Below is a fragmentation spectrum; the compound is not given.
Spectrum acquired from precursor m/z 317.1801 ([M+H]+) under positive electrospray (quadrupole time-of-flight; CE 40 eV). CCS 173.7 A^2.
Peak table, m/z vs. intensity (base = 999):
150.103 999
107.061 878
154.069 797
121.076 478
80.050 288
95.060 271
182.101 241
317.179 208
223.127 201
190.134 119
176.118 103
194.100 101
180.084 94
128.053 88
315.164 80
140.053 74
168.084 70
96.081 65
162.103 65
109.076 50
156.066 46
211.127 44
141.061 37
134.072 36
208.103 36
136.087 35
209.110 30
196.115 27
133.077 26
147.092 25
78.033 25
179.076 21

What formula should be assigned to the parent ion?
C17H25N4S+
Determine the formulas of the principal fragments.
154.069 C8H12NS+, 150.103 C8H12N3+, 107.061 C6H7N2+
What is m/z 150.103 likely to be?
C8H12N3+
Seeing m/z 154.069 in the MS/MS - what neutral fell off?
C9H13N3
Provide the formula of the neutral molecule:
C17H24N4S
Putative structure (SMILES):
CC(C)c1csc(C2CCCN(Cc3ccnc(N)c3)C2)n1
